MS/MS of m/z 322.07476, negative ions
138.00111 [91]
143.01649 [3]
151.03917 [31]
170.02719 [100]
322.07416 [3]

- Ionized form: [M-H]-
- Monoisotopic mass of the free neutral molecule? 323.0827
- Possible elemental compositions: C10H17F4NO4S (+1.8 ppm), C15H17NO5S (-2.2 ppm), C19H9N5O (+4.1 ppm); 29 CHNOPSFCl formulas within 5 ppm
- Elemental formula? C15H17NO5S
- SMILES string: COC(=O)c1cc(C)sc1NC(=O)C1CC=CCC1C(=O)O
- MS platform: Orbitrap ID-X
- Collision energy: 20% (normalized)
